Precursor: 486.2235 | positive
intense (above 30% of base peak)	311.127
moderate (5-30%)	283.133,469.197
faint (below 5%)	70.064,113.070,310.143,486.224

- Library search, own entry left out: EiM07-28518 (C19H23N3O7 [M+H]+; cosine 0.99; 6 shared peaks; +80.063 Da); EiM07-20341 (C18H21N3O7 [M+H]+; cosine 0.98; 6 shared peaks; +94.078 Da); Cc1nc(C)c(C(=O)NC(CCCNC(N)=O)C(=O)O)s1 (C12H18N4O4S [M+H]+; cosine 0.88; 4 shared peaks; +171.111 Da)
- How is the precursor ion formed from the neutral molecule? [M+H]+
- Neutral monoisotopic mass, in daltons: 485.2162
- Which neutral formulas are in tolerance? C25H31N3O7 (0.0 ppm), C15H29F2N9O7 (+0.9 ppm), C24H36ClNO7 (-3.7 ppm), C20H32ClF4N5O2 (-3.8 ppm), C21H33ClFN7OS (+4.6 ppm); 105 CHNOPSFCl formulas within 5 ppm
- What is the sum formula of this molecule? C25H31N3O7
- State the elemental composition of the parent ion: C25H32N3O7+
- What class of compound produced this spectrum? Phenylpropanoids and polyketides > Coumarins and derivatives
- Which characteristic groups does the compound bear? carboxylic acid; amide; urea; benzene ring; furan
- Name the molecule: EiM07-29236
- Elucidated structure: O=C(N)NCCCC(NC(=O)Cc1c(C)c2cc3c(C(C)(C)C)coc3c(C)c2oc1=O)C(=O)O
- MS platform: Orbitrap ID-X
- Collision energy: NCE 20%
